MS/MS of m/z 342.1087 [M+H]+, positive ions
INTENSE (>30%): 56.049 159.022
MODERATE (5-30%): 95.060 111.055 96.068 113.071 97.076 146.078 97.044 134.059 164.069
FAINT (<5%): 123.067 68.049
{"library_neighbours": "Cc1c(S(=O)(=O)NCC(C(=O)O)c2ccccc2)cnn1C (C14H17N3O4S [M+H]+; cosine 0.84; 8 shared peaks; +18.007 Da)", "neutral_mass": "341.1021", "formula": "C12H18F3N3O3S", "fragments": "159.022 C5H7N2O2S+, 146.078 C7H10F2N+, 97.076 C5H9N2+, 96.068 C5H8N2+, 95.060 C5H7N2+, 68.049 C4H6N+, 56.049 C3H6N+", "smiles": "Cc1c(S(=O)(=O)N2CCCC(O)(C(F)(F)F)CC2)cnn1C", "instrument": "Orbitrap ID-X", "collision_energy": "60% (normalized)"}
